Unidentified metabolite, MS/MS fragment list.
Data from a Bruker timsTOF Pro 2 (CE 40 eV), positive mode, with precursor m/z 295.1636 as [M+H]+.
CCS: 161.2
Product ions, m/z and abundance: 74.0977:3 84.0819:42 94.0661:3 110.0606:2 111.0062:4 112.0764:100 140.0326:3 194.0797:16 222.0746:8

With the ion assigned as [M+H]+, the free molecule has mass 295.1636 - 1.0073 = 294.1563.
Mass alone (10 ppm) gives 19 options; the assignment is C13H21F3N2O2, error +2.8 ppm, RDBE 3.
Interpreting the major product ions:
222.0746 C9H11F3NO2+, loss of C4H11N
194.0797 C8H11F3NO+, loss of C5H11NO
140.0326 C4H5F3NO+, loss of C9H17NO
112.0764 C6H10NO+, loss of C7H12F3NO
111.0062 C3H2F3O+, loss of C10H20N2O
84.0819 C5H10N+, loss of C8H12F3NO2; tetrahydropyridinium (piperidine type)
74.0977 C4H12N+, loss of C9H10F3NO2
Compound: CC(C)N(C)C(=O)C1CCCN(C(=O)CC(F)(F)F)C1; Formula: C13H21F3N2O2
Isomeric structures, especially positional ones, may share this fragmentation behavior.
